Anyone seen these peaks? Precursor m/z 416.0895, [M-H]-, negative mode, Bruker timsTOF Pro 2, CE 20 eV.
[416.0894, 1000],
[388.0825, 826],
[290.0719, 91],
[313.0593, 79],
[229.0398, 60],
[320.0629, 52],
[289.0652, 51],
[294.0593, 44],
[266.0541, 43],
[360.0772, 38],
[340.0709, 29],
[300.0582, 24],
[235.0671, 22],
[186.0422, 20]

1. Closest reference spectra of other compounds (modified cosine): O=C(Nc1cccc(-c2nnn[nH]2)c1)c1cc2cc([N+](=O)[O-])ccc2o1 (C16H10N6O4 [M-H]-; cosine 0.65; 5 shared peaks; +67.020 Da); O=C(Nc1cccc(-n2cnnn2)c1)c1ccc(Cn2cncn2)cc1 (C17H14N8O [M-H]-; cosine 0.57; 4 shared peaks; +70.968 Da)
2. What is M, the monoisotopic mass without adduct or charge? 417.0961
3. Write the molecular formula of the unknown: C18H11F4N7O
4. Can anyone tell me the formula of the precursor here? C18H10F4N7O-
5. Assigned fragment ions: 313.0593 C17H8F3N2O-; 289.0652 C12H7F2N6O-; 229.0398 C10H5F4N2-
6. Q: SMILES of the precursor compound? C(F)(F)(F)c1c(C(=O)Nc2cccc(-c3nnn[nH]3)c2)cnn1-c1ccc(F)cc1
